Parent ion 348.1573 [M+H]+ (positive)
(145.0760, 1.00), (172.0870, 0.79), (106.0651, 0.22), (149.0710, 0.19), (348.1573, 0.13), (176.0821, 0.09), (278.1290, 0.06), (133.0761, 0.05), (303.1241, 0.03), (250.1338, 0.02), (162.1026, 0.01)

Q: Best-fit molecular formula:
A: C18H17N7O
Q: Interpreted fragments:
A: 278.1290 C17H16N3O+, 172.0870 C10H10N3+, 145.0760 C9H9N2+, 133.0761 C8H9N2+, 106.0651 C7H8N+
Q: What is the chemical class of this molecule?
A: Benzene and substituted derivatives / Phenylacetamides
Q: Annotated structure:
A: O=C(NCCc1nc2ccccc2[nH]1)C(c1ccccc1)n1cnnn1
Q: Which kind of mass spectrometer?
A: Orbitrap ID-X
Q: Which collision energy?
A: NCE 15
